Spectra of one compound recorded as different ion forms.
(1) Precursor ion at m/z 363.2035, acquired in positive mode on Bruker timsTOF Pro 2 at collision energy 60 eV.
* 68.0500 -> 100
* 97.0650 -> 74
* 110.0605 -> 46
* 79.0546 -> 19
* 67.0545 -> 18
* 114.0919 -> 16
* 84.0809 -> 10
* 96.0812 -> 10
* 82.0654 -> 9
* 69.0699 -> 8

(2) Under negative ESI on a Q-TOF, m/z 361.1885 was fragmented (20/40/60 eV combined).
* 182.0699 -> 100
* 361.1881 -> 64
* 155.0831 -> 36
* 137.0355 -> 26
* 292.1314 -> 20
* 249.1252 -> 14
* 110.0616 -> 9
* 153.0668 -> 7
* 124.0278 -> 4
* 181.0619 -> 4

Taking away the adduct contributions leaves 362.1962 from 363.2035 as [M+H]+; 362.1958 from 361.1885 as [M-H]-.
formula	C18H26N4O4
fragments	from the [M+H]+ precursor, 110.0605 C6H8NO+; 97.0650 C6H9O+; 79.0546 C6H7+; 68.0500 C4H6N+; 67.0545 C5H7+
smiles	Cc1noc(C)c1CC(=O)NC(c1nc(C(C)C)no1)C1CCOCC1
